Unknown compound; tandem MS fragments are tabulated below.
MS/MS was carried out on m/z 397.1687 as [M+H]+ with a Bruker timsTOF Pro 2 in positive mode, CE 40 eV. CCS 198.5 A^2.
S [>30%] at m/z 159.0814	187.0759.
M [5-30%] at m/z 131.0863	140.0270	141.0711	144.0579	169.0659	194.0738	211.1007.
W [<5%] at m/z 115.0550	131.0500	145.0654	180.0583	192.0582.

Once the [M+H]+ adduct is accounted for, M = 397.1687 - 1.0073 = 396.1614 Da.
Mass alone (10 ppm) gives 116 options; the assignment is C23H25ClN2O2, error +2.4 ppm, RDBE 12.
Explaining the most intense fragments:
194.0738 C11H13ClN+, loss of C12H13NO2
187.0759 C12H11O2+, loss of C11H15ClN2
169.0659 C12H9O+, loss of C11H17ClN2O
159.0814 C11H11O+, loss of C12H15ClN2O
141.0711 C11H9+, loss of C12H17ClN2O2
Interpreted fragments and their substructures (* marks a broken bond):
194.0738 *CC1CCN(c2ccccc2Cl)C1
187.0759 *C(=O)C1CC12CCOc1ccccc12
159.0814 *C1CC12CCOc1ccccc12
These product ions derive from O=C(NCC1CCN(c2ccccc2Cl)C1)C1CC12CCOc1ccccc12, molecular formula C23H25ClN2O2.
